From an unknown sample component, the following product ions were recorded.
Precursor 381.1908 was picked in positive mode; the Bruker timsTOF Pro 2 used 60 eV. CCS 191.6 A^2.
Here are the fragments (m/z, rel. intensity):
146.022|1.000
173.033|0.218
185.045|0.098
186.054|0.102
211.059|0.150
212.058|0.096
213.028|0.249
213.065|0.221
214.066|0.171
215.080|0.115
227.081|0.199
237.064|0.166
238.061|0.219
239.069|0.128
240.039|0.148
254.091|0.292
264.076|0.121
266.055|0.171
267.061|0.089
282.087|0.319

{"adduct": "[M+H]+", "precursor_ion": "C19H24F3N4O+", "fragments": "282.087 C13H11F3N3O+, 266.055 C12H7F3N3O+, 254.091 C12H11F3N3+, 238.061 C11H7F3N3+, 146.022 C6H3F3N+", "formula": "C19H23F3N4O", "smiles": "CC(C)c1c(C(=O)N2CCC(C)(C)C2)cnn1-c1ccc(C(F)(F)F)cn1", "name": "2-[4-(3,3-dimethylpyrrolidine-1-carbonyl)-5-(propan-2-yl)-1H-pyrazol-1-yl]-5-(trifluoromethyl)pyridine"}
